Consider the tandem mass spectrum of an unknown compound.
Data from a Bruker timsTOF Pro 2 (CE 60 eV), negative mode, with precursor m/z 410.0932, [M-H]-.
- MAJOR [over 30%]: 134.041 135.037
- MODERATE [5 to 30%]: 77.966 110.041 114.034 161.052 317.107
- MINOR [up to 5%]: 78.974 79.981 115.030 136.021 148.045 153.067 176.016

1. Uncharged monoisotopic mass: 411.1013
2. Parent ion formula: C16H17FN5O5S-
3. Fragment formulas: 317.107 C15H14FN4O3-; 161.052 C9H6FN2-; 77.966 NO2S-
4. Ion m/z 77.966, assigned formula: NO2S-
5. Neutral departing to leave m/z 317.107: CH3NO2S
6. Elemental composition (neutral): C16H18FN5O5S
7. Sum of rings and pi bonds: 10
8. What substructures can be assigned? amide, methoxy, sulfonamide, benzene ring, piperazine, aryl fluoride
9. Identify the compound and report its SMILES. COc1cc(=O)c(C(=O)N2CCN(S(N)(=O)=O)CC2)nn1-c1ccc(F)cc1
